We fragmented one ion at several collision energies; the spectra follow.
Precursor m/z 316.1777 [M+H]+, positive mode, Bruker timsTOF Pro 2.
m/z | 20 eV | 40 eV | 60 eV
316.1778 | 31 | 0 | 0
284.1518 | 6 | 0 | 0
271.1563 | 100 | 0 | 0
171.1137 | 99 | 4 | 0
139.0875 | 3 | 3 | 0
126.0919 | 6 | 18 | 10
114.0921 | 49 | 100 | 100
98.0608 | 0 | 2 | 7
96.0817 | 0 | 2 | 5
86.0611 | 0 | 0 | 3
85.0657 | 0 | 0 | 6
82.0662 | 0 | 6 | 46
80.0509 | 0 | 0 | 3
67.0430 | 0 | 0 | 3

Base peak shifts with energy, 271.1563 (C15H19N4O+) first, then 114.0921 (C6H12NO+) at the top of the ramp.
Neutral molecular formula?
C16H21N5O2
Elucidated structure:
COCC1(C(N)=O)CCCN1Cc1ncnn1-c1ccccc1
